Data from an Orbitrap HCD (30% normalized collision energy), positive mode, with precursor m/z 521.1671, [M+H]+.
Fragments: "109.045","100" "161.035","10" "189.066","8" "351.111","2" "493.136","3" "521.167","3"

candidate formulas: C13H31F3N6O8S2 (+0.3 ppm), C27H25FN4O4S (+3.4 ppm), C22H30ClFN2O9 (-4.9 ppm); 250 CHNOPSFCl formulas within 5 ppm
formula: C27H25FN4O4S
precursor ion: C27H26FN4O4S+
fragments: 109.045 C7H6F+
smiles: CCOC(=O)c1ccc(-n2cc(Cc3cnc(OCC)nc3)c(=O)nc2SCc2ccc(F)cc2)cc1
